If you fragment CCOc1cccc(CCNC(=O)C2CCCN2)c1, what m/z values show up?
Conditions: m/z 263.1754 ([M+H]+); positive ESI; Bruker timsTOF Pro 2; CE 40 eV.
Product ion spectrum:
70.066:871[C4H8N+] 77.039:59[C6H5+] 91.055:71[C7H7+] 93.071:122[C7H9+] 103.054:87[C8H7+] 105.070:21[C8H9+] 121.065:999[C8H9O+] 149.097:300[C10H13O+]
